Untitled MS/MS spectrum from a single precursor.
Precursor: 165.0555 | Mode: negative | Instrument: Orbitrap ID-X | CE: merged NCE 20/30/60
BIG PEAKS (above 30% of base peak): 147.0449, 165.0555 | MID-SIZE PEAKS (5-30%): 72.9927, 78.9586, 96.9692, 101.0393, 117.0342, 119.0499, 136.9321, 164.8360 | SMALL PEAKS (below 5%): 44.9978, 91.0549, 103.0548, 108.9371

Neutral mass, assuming [M-H]-: 165.0555 + 1.0073 = 166.0628 Da.
With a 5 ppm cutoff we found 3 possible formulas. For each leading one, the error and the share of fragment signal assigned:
C7H12F2S 0.0 ppm, 11%
C9H10O3 -1.3 ppm, 81%
C4H11ClN4O +3.8 ppm, 0%
For C9H10O3, m/z 147.0449 corresponds to C9H7O2-; C7H12F2S offers no such fragment.
Since C9H10O3 explains more fragment intensity than any rival, it was chosen (-1.3 ppm, RDBE 5).
Explaining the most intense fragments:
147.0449 C9H7O2-, loss of water (H2O)
119.0499 C8H7O-, loss of formic acid (or H2O + CO) (CH2O2)
101.0393 C8H5-, loss of CH4O3
72.9927 C2HO3-, loss of toluene (C7H8)
44.9978 CHO2-, loss of C8H8O
Molecule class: Phenylpropanoids and polyketides > Phenylpropanoic acids
Name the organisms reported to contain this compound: Grosmannia huntii, Grosmannia crassivaginata
Conclusion: DL-3-Phenyllactic acid, C9H10O3, O=C(O)C(O)Cc1ccccc1.
